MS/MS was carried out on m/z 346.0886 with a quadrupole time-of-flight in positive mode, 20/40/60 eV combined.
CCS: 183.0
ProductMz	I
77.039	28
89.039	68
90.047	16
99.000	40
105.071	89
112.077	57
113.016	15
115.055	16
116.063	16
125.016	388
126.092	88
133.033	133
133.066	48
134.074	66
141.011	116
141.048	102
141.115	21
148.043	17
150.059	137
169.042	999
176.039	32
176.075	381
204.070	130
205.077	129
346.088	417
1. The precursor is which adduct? [M+H]+
2. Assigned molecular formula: C15H20ClNO4S
3. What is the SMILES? Cc1cc(Cl)ccc1OC(C)C(=O)NC1CCS(=O)(=O)CC1
